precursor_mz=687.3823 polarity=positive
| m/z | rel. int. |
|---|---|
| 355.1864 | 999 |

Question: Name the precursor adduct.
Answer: [2M+Na]+
Question: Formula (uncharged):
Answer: C16H24N6O2
Question: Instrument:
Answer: Bruker timsTOF Pro 2
Question: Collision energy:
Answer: 40 eV
Question: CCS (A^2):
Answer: 258.8
